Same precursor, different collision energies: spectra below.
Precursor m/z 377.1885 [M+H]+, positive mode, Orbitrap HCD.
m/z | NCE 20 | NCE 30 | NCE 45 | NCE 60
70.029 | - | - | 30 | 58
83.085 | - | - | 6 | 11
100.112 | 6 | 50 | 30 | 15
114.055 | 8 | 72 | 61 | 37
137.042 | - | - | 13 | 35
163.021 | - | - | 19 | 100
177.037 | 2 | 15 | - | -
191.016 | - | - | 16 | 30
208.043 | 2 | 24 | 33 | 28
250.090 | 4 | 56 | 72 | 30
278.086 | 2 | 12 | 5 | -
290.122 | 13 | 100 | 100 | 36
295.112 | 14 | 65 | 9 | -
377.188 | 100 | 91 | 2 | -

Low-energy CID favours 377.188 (C20H29N2O3S+), whereas high-energy CID favours 163.021 (C9H7OS+).
Question: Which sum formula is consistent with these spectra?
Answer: C20H28N2O3S
Question: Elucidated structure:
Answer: O=C(NC1CCCCC1)C1CCc2sc(C(=O)N3CCOCC3)cc2C1
Question: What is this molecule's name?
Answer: N-CYCLOHEXYL-2-(MORPHOLINE-4-CARBONYL)-4,5,6,7-TETRAHYDRO-1-BENZOTHIOPHENE-5-CARBOXAMIDE
